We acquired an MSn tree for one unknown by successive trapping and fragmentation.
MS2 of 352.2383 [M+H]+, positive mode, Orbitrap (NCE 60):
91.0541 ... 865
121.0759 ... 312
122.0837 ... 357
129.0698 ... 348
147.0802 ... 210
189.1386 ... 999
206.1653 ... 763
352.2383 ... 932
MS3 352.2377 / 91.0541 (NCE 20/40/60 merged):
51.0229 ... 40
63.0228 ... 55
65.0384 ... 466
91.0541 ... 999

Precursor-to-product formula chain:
C22H30N3O+, minus C15H23N3O gives C7H7+
{"formula": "C22H29N3O", "smiles": "Cc1cc(N2CCC(CNC(=O)CCCc3ccccc3)CC2)ccn1"}
